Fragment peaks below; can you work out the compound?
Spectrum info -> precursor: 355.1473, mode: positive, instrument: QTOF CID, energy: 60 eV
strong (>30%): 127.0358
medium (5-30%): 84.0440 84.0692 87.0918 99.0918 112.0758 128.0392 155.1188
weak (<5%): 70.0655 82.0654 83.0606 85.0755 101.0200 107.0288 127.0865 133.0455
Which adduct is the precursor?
[M+H]+
Exact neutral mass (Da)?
354.1391
Precursor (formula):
C17H21F2N2O4+
Deduce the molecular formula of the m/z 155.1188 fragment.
C8H15N2O+
Neutral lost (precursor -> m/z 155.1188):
C9H6F2O3
Molecular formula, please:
C17H20F2N2O4
Enter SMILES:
O=C(Cc1cccc(F)c1F)N1CCN(C2(C(=O)O)CCOC2)CC1
